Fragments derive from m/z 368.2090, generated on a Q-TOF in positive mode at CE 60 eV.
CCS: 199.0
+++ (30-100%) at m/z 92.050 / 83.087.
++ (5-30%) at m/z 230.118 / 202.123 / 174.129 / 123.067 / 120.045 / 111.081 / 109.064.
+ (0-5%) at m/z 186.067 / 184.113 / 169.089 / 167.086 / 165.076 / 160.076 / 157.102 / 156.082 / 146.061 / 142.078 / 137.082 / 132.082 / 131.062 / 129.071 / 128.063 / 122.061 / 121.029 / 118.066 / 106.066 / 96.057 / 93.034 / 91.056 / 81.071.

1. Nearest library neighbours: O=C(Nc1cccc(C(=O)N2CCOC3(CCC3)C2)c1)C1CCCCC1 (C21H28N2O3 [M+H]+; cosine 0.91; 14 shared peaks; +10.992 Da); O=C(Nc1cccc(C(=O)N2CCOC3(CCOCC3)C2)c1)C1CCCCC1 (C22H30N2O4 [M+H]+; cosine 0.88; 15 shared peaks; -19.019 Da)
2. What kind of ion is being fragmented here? [M+H]+
3. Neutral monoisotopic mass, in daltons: 367.2008
4. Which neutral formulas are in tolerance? C12H27ClFN9O (+1.7 ppm), C20H25N5O2 (+2.4 ppm), C14H27F2N5O4 (-3.8 ppm), C15H23F2N9 (-7.4 ppm); 35 CHNOPSFCl formulas within 10 ppm
5. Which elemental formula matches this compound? C20H25N5O2
6. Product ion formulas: 230.118 C14H16NO2+, 202.123 C13H16NO+, 123.067 C5H7N4+, 120.045 C7H6NO+, 111.081 C7H11O+, 109.064 C7H9O+, 92.050 C6H6N+, 83.087 C6H11+
7. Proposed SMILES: c1ncc(NC(=O)c2cccc(NC(=O)C3CCCCC3)c2)c(N(C)C)n1
